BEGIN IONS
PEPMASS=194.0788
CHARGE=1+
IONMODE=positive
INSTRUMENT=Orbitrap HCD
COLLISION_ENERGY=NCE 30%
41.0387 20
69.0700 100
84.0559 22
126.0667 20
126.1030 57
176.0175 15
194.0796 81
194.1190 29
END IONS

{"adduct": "[M+Na]+", "candidate_formulas": "C8H13NO3 (+0.2 ppm)", "formula": "C8H13NO3", "precursor_ion": "C8H13NNaO3+", "rdbe": "3", "name": "1-acetylpiperidine-3-carboxylic acid", "smiles": "C1(C(=O)O)CCCN(C(C)=O)C1"}
